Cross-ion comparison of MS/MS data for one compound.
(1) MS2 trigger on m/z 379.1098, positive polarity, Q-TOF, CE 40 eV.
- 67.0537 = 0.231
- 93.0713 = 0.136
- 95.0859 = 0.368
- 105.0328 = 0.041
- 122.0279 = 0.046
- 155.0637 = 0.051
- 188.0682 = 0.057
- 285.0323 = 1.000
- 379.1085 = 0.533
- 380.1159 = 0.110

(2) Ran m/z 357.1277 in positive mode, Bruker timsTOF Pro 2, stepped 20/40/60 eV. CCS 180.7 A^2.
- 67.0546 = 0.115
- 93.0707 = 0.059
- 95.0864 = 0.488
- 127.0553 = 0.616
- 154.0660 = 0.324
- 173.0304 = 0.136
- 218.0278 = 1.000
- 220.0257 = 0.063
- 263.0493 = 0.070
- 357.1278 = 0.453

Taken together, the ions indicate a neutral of 356.1206 from 379.1098 as [M+Na]+; 356.1204 from 357.1277 as [M+H]+.
1. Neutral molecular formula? C19H20N2O3S
2. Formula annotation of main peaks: from the [M+Na]+ precursor, 285.0323 C14H9N2O3S+; 105.0328 C7H5O+; 95.0859 C7H11+; 93.0713 C7H9+; 67.0537 C5H7+
3. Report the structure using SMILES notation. O=C(CN1c2cccc3cccc(c23)S1(=O)=O)NC(C1CC1)C1CC1
